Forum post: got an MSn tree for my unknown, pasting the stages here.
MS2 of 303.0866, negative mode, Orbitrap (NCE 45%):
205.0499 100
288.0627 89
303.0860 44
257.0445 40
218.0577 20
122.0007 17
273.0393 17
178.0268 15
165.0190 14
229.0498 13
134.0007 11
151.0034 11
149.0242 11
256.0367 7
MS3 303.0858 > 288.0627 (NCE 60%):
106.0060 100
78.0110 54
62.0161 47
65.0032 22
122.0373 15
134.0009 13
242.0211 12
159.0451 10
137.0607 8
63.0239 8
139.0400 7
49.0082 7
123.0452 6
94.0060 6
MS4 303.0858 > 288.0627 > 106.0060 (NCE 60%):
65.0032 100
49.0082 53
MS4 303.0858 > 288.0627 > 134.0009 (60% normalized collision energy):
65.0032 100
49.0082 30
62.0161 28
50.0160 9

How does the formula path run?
C16H15O6- -(CH3)-> C15H12O6- -(C9H10O4)-> C6H2O2-
C16H15O6- -(CH3)-> C15H12O6- -(C8H10O3)-> C7H2O3-
1. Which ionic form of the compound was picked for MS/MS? [M-H]-
2. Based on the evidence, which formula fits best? C16H16O6
3. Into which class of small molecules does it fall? Benzofurans
4. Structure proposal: COC1=CC(=O)CC(C)C12Oc1cc(OC)cc(O)c1C2=O
5. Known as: 4-Hydroxy-2',6-dimethoxy-6'-methyl-3H,4'H-spiro[1-benzofuran-2,1'-cyclohex[2]ene]-3,4'-dione
